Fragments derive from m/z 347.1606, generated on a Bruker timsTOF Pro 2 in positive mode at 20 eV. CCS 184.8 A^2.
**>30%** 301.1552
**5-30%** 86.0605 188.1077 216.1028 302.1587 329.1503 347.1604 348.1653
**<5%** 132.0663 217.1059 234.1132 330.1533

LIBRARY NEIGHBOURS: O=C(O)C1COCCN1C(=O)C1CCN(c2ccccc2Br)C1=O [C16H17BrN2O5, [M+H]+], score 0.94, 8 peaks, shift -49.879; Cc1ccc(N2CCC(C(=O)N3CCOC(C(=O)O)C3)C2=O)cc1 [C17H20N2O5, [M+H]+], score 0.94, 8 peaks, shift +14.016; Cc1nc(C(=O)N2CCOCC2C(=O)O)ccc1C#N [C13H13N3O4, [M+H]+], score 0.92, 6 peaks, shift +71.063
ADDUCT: [M+H]+
NEUTRAL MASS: 346.1529
FORMULA: C18H22N2O5
PRECURSOR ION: C18H23N2O5+
FRAGMENTS: 301.1552 C17H21N2O3+, 216.1028 C13H14NO2+, 188.1077 C12H14NO+
SMILES: Cc1ccc(N2CCC(C(=O)N3CCOCC3C(=O)O)C2=O)cc1C
